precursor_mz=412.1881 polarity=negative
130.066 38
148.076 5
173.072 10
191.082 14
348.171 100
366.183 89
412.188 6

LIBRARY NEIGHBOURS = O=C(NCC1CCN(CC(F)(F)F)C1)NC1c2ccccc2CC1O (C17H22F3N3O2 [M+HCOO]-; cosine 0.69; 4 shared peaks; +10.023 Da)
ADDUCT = [M+HCOO]-
FORMULA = C21H25N3O3
RDBE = 11
GROUPS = amide, alcohol, urea, benzene ring
SMILES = CN(C)C(=O)c1cccc(CCNC(=O)NC2c3ccccc3CC2O)c1
INSTRUMENT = Bruker timsTOF Pro 2
COLLISION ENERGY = 20 eV
CCS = 195.4
